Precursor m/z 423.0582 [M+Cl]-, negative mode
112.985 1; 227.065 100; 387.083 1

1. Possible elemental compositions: C11H21FN4O6S2 (+0.4 ppm), C11H13FN8O7 (-0.8 ppm), C22H16N2O3S (+1.6 ppm), C12H14F2N8O3S (+2.7 ppm), C12H19F6O5P (+3.5 ppm); 96 CHNOPSFCl formulas within 5 ppm
2. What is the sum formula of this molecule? C22H16N2O3S
3. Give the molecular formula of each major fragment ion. 227.065 C13H11N2S-
4. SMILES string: O=C1c2ccccc2C2(O)N(c3ccccc3)C(=S)N(c3ccccc3)C12O
5. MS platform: Orbitrap ID-X
6. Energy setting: 15% (normalized)
